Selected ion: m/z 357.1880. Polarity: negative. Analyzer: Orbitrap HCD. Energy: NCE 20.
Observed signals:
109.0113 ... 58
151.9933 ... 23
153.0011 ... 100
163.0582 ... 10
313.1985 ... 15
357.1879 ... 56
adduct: [M-H]-
neutral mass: 358.1967
precursor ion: C22H29O2S-
fragments: 153.0011 C7H5O2S-, 151.9933 C7H4O2S-, 109.0113 C6H5S-
formula: C22H30O2S
rdbe: 8
class: Prenol lipids / Sesquiterpenoids
groups: carboxylic acid, thioether, benzene ring, prenyl
name: Salirasib
smiles: CC(C)=CCCC(C)=CCCC(C)=CCSc1ccccc1C(=O)O
